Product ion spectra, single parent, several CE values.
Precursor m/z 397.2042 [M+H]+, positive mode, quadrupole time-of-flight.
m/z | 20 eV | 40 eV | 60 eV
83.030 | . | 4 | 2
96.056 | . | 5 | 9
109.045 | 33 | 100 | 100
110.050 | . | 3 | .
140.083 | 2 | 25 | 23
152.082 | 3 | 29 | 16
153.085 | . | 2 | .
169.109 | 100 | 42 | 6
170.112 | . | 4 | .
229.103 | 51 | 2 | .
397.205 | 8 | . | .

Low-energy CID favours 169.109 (C7H13N4O+), whereas high-energy CID favours 109.045 (C7H6F+).
Q: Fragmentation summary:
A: 229.103 C15H14FO+, 169.109 C7H13N4O+, 152.082 C7H10N3O+, 109.045 C7H6F+
Q: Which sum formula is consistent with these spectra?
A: C22H25FN4O2
Q: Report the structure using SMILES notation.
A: CC(NCc1nnc2n1CCOCC2)c1ccc(OCc2ccc(F)cc2)cc1
